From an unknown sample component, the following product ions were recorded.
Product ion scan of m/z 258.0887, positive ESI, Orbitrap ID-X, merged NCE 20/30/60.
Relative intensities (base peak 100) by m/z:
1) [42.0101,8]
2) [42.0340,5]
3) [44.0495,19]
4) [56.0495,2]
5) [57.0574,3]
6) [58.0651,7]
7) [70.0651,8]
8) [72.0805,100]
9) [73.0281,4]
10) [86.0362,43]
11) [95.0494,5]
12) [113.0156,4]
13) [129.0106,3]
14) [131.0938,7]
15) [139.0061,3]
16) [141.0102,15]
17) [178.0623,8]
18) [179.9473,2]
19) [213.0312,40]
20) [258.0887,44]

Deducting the [M+H]+ adduct from the precursor gives 258.0887 - 1.0073 = 257.0814 Da.
formula_candidates=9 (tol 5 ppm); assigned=C12H16ClNO3; error=-1.7 ppm; rdbe=5
Identify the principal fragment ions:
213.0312 C10H10ClO3+, loss of dimethylamine or ethylamine (C2H7N)
141.0102 C7H6ClO+, loss of C5H11NO2
131.0938 C6H13NO2+, loss of C6H4ClO
86.0362 C4H6O2+, loss of C8H11ClNO
72.0805 C4H10N+, loss of C8H7ClO3
70.0651 C4H8N+, loss of C8H9ClO3
58.0651 C3H8N+, loss of C9H9ClO3; dimethyliminium
44.0495 C2H6N+, loss of C10H11ClO3
42.0101 C2H2O+, loss of C10H15ClNO2
Fragment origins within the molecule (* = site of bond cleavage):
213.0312 *CCOC(=O)COc1ccc(Cl)cc1
141.0102 *COc1ccc(Cl)cc1
131.0938 *CC(=O)OCCN(C)C
86.0362 *CCOC(=O)C*
Thus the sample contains meclofenoxate (C12H16ClNO3), drawn as CN(C)CCOC(=O)COc1ccc(Cl)cc1.
Closely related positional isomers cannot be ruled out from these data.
